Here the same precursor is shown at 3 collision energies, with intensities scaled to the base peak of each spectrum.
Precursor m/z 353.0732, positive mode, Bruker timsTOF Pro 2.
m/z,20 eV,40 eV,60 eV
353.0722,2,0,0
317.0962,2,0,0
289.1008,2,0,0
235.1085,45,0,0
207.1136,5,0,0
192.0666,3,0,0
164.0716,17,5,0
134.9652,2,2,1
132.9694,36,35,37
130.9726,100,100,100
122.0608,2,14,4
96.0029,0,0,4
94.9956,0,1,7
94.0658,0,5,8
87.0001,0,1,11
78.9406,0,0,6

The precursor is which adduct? [M+H]+
Interpreted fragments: 235.1085 C12H15N2O3+, 164.0716 C9H10NO2+, 130.9726 C5H4ClS+, 122.0608 C7H8NO+
Which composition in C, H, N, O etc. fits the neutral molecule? C16H17ClN2O3S
Putative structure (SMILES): O(CC(=O)N(C)Cc1ccc(Cl)s1)c1ccc(NC(C)=O)cc1
